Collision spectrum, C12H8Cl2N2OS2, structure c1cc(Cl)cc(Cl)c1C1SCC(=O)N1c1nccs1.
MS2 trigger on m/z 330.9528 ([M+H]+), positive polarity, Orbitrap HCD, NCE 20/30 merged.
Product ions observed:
256.9699:999 330.9529:445 126.9956:223 220.9936:120 184.9837:50
